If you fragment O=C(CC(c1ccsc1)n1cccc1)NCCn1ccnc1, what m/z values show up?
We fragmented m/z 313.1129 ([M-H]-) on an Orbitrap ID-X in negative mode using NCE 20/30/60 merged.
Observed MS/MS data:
tall [30-100%]: 66.0343 67.0295 313.1127. medium [5-30%]: 176.0530 246.0698.
